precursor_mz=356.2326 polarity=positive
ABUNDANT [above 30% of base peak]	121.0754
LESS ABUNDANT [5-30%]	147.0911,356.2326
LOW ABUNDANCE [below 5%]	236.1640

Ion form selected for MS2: [M+H]+
Monoisotopic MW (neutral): 355.2260
Formula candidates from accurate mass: C21H29N3O2 (-1.8 ppm), C13H31ClFN7O (-2.6 ppm), C14H29N9S (-3.8 ppm), C15H34ClN3O4 (+4.3 ppm); 15 CHNOPSFCl formulas within 5 ppm
Provide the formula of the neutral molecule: C21H29N3O2
Assign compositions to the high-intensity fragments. 236.1640 C14H22NO2+; 147.0911 C9H11N2+; 121.0754 C7H9N2+
Translate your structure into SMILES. CCCc1ccc(OCC(O)CN2CCN(c3ccccn3)CC2)cc1
MS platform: Orbitrap ID-X
Which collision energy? NCE 30%
